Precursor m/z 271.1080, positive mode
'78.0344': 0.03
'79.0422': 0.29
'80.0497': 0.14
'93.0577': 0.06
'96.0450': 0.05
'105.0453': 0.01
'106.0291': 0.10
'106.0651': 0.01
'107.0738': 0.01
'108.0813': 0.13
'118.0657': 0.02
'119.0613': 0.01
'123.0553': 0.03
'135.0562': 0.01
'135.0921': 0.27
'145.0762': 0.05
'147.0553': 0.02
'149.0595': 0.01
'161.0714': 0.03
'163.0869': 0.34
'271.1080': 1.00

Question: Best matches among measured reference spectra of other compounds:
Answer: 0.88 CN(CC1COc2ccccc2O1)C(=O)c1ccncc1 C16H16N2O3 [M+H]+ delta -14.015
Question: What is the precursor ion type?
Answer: [M+H]+
Question: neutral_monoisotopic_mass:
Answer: 270.1004
Question: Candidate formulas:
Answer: C15H14N2O3 (+1.0 ppm), C7H18N4O5S (+3.5 ppm), C8H19FN4OS2 (+8.5 ppm); 29 CHNOPSFCl formulas within 10 ppm
Question: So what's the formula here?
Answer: C15H14N2O3
Question: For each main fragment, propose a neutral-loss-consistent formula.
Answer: 163.0869 C9H11N2O+; 135.0921 C8H11N2+; 79.0422 C5H5N+
Question: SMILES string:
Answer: O=C(NCC1COc2ccccc2O1)c1ccncc1
Question: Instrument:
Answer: Bruker timsTOF Pro 2
Question: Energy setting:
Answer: stepped 20/40/60 eV
Question: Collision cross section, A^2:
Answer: 161.8
